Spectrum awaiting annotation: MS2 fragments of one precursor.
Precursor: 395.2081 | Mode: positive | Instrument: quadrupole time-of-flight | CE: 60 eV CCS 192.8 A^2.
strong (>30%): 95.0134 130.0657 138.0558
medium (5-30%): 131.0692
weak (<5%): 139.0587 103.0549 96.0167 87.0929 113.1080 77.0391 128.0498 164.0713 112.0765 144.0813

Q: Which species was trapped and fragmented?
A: [M+H]+
Q: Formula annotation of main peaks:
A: 138.0558 C7H8NO2+; 130.0657 C9H8N+; 95.0134 C5H3O2+
Q: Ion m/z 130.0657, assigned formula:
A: C9H8N+
Q: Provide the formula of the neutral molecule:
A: C22H26N4O3
Q: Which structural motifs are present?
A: amide; tertiary amine; benzene ring; indole; piperazine; furan
Q: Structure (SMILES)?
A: O=C(NCCN1CCN(C(=O)CCc2c[nH]c3ccccc23)CC1)c1ccco1
